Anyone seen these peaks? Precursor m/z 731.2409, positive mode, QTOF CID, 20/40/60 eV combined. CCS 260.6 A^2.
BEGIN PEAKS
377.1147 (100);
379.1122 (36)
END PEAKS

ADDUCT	[2M+Na]+
FORMULA	C19H19ClN4O
